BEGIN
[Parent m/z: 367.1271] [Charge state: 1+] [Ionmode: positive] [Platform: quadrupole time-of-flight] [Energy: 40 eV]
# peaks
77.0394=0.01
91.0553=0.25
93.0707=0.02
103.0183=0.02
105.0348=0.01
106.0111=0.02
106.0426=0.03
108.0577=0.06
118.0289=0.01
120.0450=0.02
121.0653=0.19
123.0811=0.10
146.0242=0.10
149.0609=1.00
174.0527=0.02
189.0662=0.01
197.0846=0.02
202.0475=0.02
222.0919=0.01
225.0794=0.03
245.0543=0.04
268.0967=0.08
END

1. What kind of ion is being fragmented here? [M+H]+
2. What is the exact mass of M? 366.1191
3. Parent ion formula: C18H18F3N2O3+
4. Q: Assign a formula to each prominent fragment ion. 268.0967 C16H14NO3+; 245.0543 C10H8F3N2O2+; 146.0242 C8H4NO2+; 121.0653 C8H9O+
5. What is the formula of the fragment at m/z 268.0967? C16H14NO3+
6. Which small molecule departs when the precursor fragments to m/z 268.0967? C2H4F3N
7. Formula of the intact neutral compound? C18H17F3N2O3
8. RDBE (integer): 10
9. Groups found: amide; methoxy; benzene ring; trifluoromethyl
10. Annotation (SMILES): COc1cc(C(=O)Nc2cccc(C(=O)NCC(F)(F)F)c2)ccc1C
